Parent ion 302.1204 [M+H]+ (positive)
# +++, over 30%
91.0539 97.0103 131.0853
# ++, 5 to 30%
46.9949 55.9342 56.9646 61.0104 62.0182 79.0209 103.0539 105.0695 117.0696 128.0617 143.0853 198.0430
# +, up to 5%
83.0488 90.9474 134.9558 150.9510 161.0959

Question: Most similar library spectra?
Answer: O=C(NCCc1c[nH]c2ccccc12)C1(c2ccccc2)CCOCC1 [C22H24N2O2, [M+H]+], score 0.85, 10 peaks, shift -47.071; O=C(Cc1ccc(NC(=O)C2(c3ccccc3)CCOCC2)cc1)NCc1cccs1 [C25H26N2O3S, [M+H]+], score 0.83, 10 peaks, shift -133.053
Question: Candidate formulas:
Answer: C7H17F2N7O2S (-0.4 ppm), C17H19NO2S (-1.7 ppm), C11H18F3NO5 (-1.9 ppm), C12H19F4NOS (+2.6 ppm), C10H19N7S2 (-4.0 ppm); 18 CHNOPSFCl formulas within 5 ppm
Question: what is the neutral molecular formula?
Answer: C17H19NO2S
Question: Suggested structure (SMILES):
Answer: O=C(NCc1ccsc1)C1(c2ccccc2)CCOCC1
Question: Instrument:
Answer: Orbitrap ID-X
Question: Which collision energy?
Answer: NCE 60%
